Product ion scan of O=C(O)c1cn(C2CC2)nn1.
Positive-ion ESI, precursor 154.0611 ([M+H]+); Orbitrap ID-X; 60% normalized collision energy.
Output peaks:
```text
[41.038,549] <C3H5+>
[53.002,1000]
[53.038,99]
[55.018,33]
[56.049,167]
[68.013,59]
[68.049,87]
[68.997,26]
[80.049,45]
```
